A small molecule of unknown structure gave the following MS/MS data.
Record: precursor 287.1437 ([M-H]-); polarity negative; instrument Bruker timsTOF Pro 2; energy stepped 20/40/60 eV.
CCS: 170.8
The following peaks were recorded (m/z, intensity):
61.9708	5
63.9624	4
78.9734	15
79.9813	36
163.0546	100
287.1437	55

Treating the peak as [M-H]- leaves a neutral of 287.1437 + 1.0073 = 288.1510 Da.
19 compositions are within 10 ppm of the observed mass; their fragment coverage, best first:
C13H24N2O3S +0.7 ppm, 100%
C9H23F2N4O2P -5.9 ppm, 66%
C13H21F5O -1.0 ppm, 62%
C21H20O -1.5 ppm, 62%
The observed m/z 63.9624 matches O2S-, which is contained in C13H24N2O3S and absent from C9H23F2N4O2P.
Fragments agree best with C13H24N2O3S, which has 3 rings plus double bonds and a +0.7 ppm error.
Fragment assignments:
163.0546 C5H11N2O2S-, loss of C8H12O
79.9813 H2NO2S-, loss of C13H21NO
78.9734 HNO2S-, loss of C13H22NO
63.9624 O2S-, loss of C13H23N2O
61.9708 NOS-, loss of C13H23NO2
Parts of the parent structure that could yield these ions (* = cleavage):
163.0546 *N1CCCC(S(N)(=O)=O)C1
79.9813 *S(N)(=O)=O
78.9734 *S(N)(=O)=O
It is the C13H24N2O3S compound drawn as C1CC1C(C)(C)CC(=O)N1CCCC(S(N)(=O)=O)C1.
